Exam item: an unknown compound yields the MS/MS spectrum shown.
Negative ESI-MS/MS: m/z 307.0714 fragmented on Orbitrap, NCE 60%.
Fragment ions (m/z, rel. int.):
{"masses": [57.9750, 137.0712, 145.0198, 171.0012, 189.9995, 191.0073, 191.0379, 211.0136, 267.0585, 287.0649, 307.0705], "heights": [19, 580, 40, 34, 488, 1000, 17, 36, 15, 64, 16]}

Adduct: [M-H]-
Neutral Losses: FH (hydrogen fluoride) to 287.0649
Formula: C15H14F2N2OS
Rdbe: 9
Smiles: O=C(Nc1nc(-c2ccc(F)cc2F)cs1)C1CCCC1
Name: N-[4-(2,4-difluorophenyl)-1,3-thiazol-2-yl]cyclopentanecarboxamide
